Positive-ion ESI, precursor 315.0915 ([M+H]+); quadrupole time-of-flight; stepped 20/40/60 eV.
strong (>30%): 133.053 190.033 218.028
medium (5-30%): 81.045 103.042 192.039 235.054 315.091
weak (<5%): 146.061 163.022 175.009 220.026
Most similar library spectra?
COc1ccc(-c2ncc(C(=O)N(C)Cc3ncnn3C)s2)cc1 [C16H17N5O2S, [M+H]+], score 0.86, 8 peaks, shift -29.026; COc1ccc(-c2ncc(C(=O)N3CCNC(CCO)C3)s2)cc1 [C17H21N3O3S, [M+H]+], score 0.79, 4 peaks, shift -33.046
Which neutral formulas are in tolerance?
C7H16ClFN8OS (+0.6 ppm), C15H14N4O2S (+1.5 ppm), C20H11FN2O (-4.2 ppm), C9H16ClF5N2O2 (+6.9 ppm); 63 CHNOPSFCl formulas within 10 ppm
From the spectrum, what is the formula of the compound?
C15H14N4O2S
Which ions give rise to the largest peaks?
235.054 C11H11N2O2S+; 218.028 C11H8NO2S+; 190.033 C10H8NOS+; 81.045 C4H5N2+
Functional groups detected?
amide, methoxy, benzene ring, imidazole, thiazole
2D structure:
COc1ccc(-c2ncc(C(=O)NCc3ncc[nH]3)s2)cc1
